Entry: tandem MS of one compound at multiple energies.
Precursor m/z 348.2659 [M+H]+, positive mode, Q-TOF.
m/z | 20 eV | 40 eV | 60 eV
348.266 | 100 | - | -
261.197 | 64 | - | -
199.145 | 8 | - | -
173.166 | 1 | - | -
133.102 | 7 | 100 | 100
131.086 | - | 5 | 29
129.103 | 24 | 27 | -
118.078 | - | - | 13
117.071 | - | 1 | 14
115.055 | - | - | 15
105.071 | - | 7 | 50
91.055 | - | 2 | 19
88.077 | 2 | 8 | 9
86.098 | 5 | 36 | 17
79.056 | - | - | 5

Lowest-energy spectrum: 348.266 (C20H34N3O2+) on top. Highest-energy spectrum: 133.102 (C10H13+) on top.
1. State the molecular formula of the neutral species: C20H33N3O2
2. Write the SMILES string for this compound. CCC(C)(CNC(=O)NC(C)c1cc(C)ccc1C)N1CCOCC1
3. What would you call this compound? 3-[1-(2,5-dimethylphenyl)ethyl]-1-[2-methyl-2-(morpholin-4-yl)butyl]urea
